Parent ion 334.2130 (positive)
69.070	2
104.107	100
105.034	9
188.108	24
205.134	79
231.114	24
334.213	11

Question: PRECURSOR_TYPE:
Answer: [M+H]+
Question: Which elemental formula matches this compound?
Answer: C18H27N3O3
Question: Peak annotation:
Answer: 231.114 C13H15N2O2+; 205.134 C12H17N2O+; 188.108 C12H14NO+; 105.034 C7H5O+; 104.107 C5H14NO+
Question: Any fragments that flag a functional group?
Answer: 105.034 = benzoyl
Question: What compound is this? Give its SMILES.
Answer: CC(C)C(CO)NC(=O)NC1CCN(C(=O)c2ccccc2)CC1
Question: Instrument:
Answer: Bruker timsTOF Pro 2
Question: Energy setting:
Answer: 20 eV
Question: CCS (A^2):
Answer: 180.7
